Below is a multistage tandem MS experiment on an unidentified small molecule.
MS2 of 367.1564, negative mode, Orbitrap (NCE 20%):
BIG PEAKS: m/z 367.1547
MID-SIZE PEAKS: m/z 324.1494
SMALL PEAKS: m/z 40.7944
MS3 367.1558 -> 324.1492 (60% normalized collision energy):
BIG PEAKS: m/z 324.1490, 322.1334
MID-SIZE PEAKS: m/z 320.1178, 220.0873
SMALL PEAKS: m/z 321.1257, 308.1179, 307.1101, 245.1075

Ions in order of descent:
C23H19N4O- -(CHNO)-> C22H18N3-
Q: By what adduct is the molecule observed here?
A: [M-H]-
Q: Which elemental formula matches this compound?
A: C23H20N4O
Q: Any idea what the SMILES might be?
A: Cc1ccc(Nc2c(C(N)=O)cnc3cc(-c4ccncc4)ccc23)cc1C
Q: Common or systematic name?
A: cFMS Receptor Inhibitor II
